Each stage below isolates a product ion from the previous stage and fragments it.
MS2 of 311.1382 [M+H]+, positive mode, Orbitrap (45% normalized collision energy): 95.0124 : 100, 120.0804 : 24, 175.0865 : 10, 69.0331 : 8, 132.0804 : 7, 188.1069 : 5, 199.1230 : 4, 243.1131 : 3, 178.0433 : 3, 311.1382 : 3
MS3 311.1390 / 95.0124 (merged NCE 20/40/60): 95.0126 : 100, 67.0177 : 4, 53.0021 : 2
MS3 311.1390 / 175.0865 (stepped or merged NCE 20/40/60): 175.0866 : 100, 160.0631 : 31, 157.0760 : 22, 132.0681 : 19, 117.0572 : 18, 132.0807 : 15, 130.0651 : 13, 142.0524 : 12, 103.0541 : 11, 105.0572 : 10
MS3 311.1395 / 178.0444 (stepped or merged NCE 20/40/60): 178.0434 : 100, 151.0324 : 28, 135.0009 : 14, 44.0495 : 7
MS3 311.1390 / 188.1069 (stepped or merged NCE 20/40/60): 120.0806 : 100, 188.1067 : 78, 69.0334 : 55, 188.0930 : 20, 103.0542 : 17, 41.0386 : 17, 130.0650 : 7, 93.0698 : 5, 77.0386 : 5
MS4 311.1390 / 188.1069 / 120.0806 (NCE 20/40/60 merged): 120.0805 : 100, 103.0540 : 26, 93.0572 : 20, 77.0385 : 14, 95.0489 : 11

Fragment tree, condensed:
C18H19N2O3+, minus C13H16N2O gives C5H3O2+
C18H19N2O3+, minus C8H8O2 gives C10H11N2O+
C18H19N2O3+, minus C6H5NO2 gives C12H14NO+, minus C4H4O gives C8H10N+
{"formula": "C18H18N2O3", "smiles": "O=C(Nc1ccc2c(c1)CN(C(=O)c1ccco1)CC2)C1CC1"}
